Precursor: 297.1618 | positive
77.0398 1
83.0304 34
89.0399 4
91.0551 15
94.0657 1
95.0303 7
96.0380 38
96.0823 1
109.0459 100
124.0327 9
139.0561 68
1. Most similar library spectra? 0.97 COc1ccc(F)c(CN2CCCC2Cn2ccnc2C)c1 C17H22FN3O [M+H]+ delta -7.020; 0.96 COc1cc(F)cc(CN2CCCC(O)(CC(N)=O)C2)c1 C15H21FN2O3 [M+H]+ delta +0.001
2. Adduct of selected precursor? [M+H]+
3. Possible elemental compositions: C15H21FN2O3 (+3.0 ppm), C18H20N2O2 (+6.9 ppm), C10H19F3N6O (-9.2 ppm); 25 CHNOPSFCl formulas within 10 ppm
4. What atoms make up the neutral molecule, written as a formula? C15H21FN2O3
5. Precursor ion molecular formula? C15H22FN2O3+
6. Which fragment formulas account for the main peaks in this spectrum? 139.0561 C8H8FO+; 124.0327 C7H5FO+; 109.0459 C7H6F+; 96.0380 C6H5F+; 95.0303 C6H4F+; 83.0304 C5H4F+
7. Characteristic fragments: 109.0459 = fluorobenzyl
8. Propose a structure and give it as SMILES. COc1ccc(F)c(CN2CCCC(O)(CC(N)=O)C2)c1
9. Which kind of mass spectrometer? Bruker timsTOF Pro 2
10. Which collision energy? 60 eV
